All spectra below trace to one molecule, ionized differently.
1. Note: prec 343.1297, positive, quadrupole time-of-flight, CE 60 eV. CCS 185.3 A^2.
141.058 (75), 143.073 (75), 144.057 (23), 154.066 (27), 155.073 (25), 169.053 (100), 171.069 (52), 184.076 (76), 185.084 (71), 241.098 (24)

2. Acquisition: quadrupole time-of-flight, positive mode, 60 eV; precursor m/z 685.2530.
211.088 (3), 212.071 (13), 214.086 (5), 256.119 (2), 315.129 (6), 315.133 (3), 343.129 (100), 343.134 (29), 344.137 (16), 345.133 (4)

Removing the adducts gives 342.1224 from 343.1297 as [M+H]+; 342.1229 from 685.2530 as [2M+H]+.
- Best-fit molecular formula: C18H18N2O5
- MS2 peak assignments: from the [M+H]+ precursor, 185.084 C12H11NO+, 184.076 C12H10NO+, 169.053 C11H7NO+, 143.073 C10H9N+, 141.058 C10H7N+
- Structure, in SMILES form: COc1ccc(-c2cncc(C(=O)N3CCOC(C(=O)O)C3)c2)cc1
